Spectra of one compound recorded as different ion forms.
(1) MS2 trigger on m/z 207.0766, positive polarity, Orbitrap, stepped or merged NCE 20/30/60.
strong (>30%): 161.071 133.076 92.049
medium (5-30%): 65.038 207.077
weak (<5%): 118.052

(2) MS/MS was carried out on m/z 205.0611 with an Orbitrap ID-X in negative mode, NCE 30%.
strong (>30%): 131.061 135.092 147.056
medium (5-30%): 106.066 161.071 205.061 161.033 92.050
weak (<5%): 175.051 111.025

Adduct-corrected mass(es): 206.0693 from 207.0766 as [M+H]+; 206.0684 from 205.0611 as [M-H]-.
What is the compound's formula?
C10H10N2O3
Write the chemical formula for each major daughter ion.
from the [M+H]+ precursor, 161.071 C9H9N2O+, 133.076 C8H9N2+
Structure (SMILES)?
Cn1c(=O)n(CC(=O)O)c2ccccc21
